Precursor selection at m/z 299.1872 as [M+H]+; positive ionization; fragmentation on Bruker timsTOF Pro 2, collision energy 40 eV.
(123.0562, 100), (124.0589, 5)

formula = C17H22N4O
fragments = 123.0562 C6H7N2O+
smiles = Cc1nn(C)cc1C(=O)N1CCCC(Nc2ccccc2)C1
